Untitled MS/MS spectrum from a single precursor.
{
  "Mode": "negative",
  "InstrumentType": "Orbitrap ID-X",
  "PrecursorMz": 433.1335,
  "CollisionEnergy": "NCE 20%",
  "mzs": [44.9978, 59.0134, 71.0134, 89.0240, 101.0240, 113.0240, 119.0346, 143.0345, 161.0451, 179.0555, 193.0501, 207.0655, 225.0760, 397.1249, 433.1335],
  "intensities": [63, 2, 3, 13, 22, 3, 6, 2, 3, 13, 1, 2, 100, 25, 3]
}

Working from [M+HCOO]-: M = 433.1335 - 44.9982 = 388.1353 Da.
Neutral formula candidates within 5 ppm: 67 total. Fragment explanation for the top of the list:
C18H25FO6S -0.7 ppm, 90%
C14H16N10O4 -0.8 ppm, 90%
C21H24O5S +2.2 ppm, 90%
C13H20N6O8 +2.7 ppm, 90%
C17H24O10 -4.3 ppm, 90%
Candidate C17H24O10 preferred (-4.3 ppm, RDBE 6); candidates such as C14H16N10O4 achieve the same coverage only with more heteroatom kinds.
Annotated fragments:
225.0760 C11H13O5-, loss of C7H12O7
179.0555 C6H11O6-, loss of C12H14O6
119.0346 C4H7O4-, loss of C14H18O8
101.0240 C4H5O3-, loss of C14H20O9
89.0240 C3H5O3-, loss of C15H20O9
44.9978 CHO2-, loss of C17H24O10
Substructure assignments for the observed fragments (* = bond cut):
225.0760 *OC1OC=C(C(=O)OC)C2C(=O)CC(C)C12
179.0555 *OC1OC(CO)C(O)C(O)C1O
119.0346 *OC(CO)C(O)C(*)O
101.0240 *OC=C(*)C(=O)OC
Conclusion: Verbenalin, C17H24O10, C12C(=O)CC(C)C1C(OC1OC(CO)C(O)C(O)C1O)OC=C2C(=O)OC.
Natural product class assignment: Terpenoids / Monoterpenoids
